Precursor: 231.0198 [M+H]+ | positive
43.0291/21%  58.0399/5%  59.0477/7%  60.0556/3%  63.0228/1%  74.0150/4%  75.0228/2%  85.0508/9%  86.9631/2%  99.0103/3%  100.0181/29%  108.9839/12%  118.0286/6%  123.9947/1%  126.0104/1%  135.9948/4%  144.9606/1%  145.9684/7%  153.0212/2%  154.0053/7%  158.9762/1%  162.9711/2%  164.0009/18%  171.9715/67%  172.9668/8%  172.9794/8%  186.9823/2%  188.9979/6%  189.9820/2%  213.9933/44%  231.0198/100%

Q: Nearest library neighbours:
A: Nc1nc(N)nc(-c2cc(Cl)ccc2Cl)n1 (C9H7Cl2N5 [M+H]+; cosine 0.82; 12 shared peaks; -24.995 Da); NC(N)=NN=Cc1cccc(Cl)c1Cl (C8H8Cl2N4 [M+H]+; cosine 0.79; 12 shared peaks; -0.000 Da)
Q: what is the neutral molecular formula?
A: C8H8Cl2N4
Q: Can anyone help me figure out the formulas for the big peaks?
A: 213.9933 C8H6Cl2N3+; 171.9715 C7H4Cl2N+; 100.0181 C7H2N+
Q: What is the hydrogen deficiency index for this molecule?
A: 6
Q: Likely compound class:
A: Benzenoids > Benzene and substituted derivatives > Halobenzenes
Q: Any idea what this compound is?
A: guanabenz
Q: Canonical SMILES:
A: NC(N)=NN=Cc1c(Cl)cccc1Cl
Q: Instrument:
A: Orbitrap ID-X, MSn scans merged into one pseudo-MS2
Q: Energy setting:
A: NCE 20/30/40/60 merged
